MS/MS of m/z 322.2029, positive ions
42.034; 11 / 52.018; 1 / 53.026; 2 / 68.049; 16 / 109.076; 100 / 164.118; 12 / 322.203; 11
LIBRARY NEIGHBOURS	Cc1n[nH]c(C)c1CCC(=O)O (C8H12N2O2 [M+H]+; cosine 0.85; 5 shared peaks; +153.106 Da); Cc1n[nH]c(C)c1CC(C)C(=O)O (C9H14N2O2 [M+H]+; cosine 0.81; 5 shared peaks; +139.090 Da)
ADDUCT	[M+H]+
FORMULA	C19H23N5
FRAGMENTS	164.118 C9H14N3+; 109.076 C6H9N2+; 68.049 C4H6N+; 42.034 C2H4N+
GROUPS	tertiary amine; benzene ring; imidazole; pyrazole
SMILES	C1CC1c1nc2ccccc2n1C1CN(Cc2cn(C)nc2C)C1
INSTRUMENT	Orbitrap ID-X, MSn scans merged into one pseudo-MS2
COLLISION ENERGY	merged NCE 20/30/40/60
